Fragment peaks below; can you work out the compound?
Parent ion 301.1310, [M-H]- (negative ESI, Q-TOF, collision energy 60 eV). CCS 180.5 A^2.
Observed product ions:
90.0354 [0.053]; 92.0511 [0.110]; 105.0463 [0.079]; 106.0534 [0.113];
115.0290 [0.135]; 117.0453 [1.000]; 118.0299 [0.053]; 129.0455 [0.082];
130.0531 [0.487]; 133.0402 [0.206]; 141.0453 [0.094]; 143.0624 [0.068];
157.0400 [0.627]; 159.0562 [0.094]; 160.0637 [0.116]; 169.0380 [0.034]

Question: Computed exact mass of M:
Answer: 302.1379
Question: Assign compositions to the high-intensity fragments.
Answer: 159.0562 C9H7N2O-; 157.0400 C9H5N2O-; 141.0453 C9H5N2-; 129.0455 C8H5N2-; 92.0511 C6H6N-
Question: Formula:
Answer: C15H18N4O3
Question: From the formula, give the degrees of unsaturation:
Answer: 9
Question: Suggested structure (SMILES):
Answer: O=C(CC1CCCO1)Nc1ccc(-n2cc(CO)nn2)cc1
